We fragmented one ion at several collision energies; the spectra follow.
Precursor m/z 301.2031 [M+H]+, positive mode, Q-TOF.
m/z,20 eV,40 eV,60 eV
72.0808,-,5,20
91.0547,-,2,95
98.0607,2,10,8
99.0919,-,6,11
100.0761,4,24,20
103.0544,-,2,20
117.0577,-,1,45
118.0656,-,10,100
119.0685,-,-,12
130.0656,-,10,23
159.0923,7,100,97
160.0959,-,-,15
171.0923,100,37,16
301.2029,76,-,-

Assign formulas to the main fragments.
171.0923 C11H11N2+; 159.0923 C10H11N2+; 100.0761 C5H10NO+; 99.0919 C5H11N2+; 72.0808 C4H10N+
Provide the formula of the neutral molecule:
C17H24N4O
Tentative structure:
Cc1ncc(CN2CC(O)C(N(C)C)C2)n1-c1ccccc1
